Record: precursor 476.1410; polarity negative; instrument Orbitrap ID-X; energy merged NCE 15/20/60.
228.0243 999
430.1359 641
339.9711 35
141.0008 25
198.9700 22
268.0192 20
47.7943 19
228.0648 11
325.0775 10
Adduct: [M+HCOO]-. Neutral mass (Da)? 431.1432. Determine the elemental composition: C20H19F6N3O. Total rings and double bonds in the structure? 10. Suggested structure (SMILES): O=C(CN1CCN(c2ccccc2)CC1)Nc1cc(C(F)(F)F)cc(C(F)(F)F)c1.
